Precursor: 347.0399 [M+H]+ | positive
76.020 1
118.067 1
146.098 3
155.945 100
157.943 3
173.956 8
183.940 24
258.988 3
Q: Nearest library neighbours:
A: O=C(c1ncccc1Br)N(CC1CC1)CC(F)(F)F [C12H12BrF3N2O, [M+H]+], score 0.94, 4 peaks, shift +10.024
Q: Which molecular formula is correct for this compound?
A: C16H15BrN2O2
Q: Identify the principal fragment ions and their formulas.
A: 258.988 C12H8BrN2+; 183.940 C6H3BrNO+; 155.945 C5H3BrN+
Q: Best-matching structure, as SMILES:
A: O=C(c1ncccc1Br)N(c1ccccc1)C1CCOC1
Q: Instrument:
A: Bruker timsTOF Pro 2
Q: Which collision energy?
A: 40 eV
Q: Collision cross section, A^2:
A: 161.4
